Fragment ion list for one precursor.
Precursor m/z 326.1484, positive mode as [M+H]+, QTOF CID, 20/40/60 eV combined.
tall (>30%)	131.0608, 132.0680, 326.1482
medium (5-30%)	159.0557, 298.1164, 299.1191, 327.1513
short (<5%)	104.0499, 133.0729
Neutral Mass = 325.1402
Precursor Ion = C16H19F3N3O+
Fragments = 298.1164 C14H15F3N3O+, 159.0557 C9H7N2O+, 131.0608 C8H7N2+, 104.0499 C7H6N+
Neutral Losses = C2H4 (ethylene) to 298.1164
Formula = C16H18F3N3O
Rdbe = 8
Groups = amide, pyridine, trifluoromethyl
Smiles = O=C(Cc1c[nH]c2ncccc12)N(CC1CCC1)CC(F)(F)F
Name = N-(cyclobutylmethyl)-2-{1H-pyrrolo[2,3-b]pyridin-3-yl}-N-(2,2,2-trifluoroethyl)acetamide
